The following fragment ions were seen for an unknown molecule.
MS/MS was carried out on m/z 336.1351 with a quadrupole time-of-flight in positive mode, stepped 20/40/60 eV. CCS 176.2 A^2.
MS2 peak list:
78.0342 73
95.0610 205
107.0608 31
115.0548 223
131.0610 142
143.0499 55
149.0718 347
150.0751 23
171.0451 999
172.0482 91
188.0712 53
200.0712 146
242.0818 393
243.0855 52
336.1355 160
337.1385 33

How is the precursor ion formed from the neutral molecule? [M+H]+
Candidate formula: C19H17N3O3
Any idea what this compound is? 3-[(3-phenylfuran-2-yl)formamido]-N-(pyridin-2-yl)propanamide
Molecular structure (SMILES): O=C(CCNC(=O)c1occc1-c1ccccc1)Nc1ccccn1
